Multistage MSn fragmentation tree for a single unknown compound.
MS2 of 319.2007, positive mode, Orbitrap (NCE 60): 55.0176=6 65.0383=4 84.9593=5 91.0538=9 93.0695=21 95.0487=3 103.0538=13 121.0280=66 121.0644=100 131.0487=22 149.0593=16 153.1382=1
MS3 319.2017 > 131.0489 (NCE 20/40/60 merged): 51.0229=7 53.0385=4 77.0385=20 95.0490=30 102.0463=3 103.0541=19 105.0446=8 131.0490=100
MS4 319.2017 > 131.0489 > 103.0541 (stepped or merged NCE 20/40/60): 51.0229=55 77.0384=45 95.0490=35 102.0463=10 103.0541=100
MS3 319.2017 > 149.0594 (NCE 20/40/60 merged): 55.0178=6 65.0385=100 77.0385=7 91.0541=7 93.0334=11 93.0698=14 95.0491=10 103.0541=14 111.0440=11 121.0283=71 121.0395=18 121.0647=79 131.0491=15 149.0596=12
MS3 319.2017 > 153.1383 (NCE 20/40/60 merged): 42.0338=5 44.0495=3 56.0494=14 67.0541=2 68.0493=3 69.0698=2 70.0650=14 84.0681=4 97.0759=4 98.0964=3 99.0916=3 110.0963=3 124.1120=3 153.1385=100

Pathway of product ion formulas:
C18H27N2O3+ -(C9H20N2O2)-> C9H7O+ -(CO)-> C8H7+
C18H27N2O3+ -(C9H18N2O)-> C9H9O2+
C18H27N2O3+ -(C9H10O3)-> C9H17N2+
ADDUCT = [M+H]+
FORMULA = C18H26N2O3
SMILES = CCOc1ccccc1C(=O)N1CCN(CC(O)C2CC2)CC1
